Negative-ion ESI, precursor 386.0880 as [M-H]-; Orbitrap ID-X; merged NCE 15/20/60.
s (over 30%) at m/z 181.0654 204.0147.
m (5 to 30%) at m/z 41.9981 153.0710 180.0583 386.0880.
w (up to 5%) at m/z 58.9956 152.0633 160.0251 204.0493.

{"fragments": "204.0147 C7H10NO2S2-; 181.0654 C13H9O-; 180.0583 C13H8O-; 153.0710 C12H9-; 41.9981 CNO-", "diagnostic_ions": "41.9981 = cyanate", "formula": "C20H21NO3S2", "rdbe": "11", "smiles": "O=C(NCC1(O)CSCCSC1)C1c2ccccc2Oc2ccccc21", "name": "N-[(6-hydroxy-1,4-dithiepan-6-yl)methyl]-9H-xanthene-9-carboxamide"}
